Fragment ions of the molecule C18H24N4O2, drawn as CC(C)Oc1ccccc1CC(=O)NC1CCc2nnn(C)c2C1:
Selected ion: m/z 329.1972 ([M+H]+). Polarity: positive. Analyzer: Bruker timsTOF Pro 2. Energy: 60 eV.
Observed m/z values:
Small peaks (<5%): [97.0765 110.0719 134.0724 153.1138]
Mid-size peaks (5-30%): [77.0394 79.0551 92.0500 106.0661 107.0506 108.0814 179.0938]
Big peaks (>30%): [93.0581 136.0878]
CCS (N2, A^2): 173.5
